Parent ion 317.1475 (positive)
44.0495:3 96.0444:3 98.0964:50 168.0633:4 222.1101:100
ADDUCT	[M+H]+
NEUTRAL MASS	316.1399
CANDIDATE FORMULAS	C10H25FN4O2S2 (-0.2 ppm), C15H19F3N2O2 (+1.1 ppm), C13H24N4OS2 (+3.4 ppm); 23 CHNOPSFCl formulas within 5 ppm
FORMULA	C15H19F3N2O2
FRAGMENTS	222.1101 C10H15F3NO+; 168.0633 C6H9F3NO+; 98.0964 C6H12N+
GROUPS	amide, pyridine, piperidine, trifluoromethyl
SMILES	O=C(CCC(F)(F)F)N1CCCC(COc2ccncc2)C1
INSTRUMENT	Orbitrap ID-X
COLLISION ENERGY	NCE 30
